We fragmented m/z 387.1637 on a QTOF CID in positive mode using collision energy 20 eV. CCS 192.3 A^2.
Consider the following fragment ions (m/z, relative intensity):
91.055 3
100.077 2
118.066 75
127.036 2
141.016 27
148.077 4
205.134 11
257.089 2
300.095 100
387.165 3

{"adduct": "[M+H]+", "formula": "C20H20F2N4O2", "smiles": "CCN(Cc1ccccc1NCc1noc(-c2ccc(F)cc2F)n1)C(C)=O"}
